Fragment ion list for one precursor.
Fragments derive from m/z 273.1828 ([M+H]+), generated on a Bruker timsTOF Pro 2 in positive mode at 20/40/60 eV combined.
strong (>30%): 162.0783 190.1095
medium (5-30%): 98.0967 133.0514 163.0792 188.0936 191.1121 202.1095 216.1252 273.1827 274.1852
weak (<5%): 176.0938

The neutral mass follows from [M+H]+ as 273.1828 - 1.0073 = 272.1755 Da.
8 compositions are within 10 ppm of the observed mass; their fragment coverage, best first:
C14H20N6 +2.1 ppm, 89%
C11H21FN6O -2.1 ppm, 7%
C13H25ClN4 -4.6 ppm, 7%
C13H24N2O4 +7.0 ppm, 7%
Best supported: C14H20N6, mass error +2.1 ppm, RDBE 8.
Product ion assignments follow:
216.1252 C11H14N5+, loss of C3H7N
202.1095 C10H12N5+, loss of C4H9N
190.1095 C9H12N5+, loss of C5H9N
188.0936 C9H10N5+, loss of C5H11N
176.0938 C8H10N5+, loss of C6H11N
162.0783 C7H8N5+, loss of C7H13N
133.0514 C6H5N4+, loss of C8H16N2
98.0967 C6H12N+, loss of C8H9N5
What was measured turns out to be C1(N2CCCN(c3ncnc4c3cnn4C)CC2)CC1, i.e. C14H20N6.
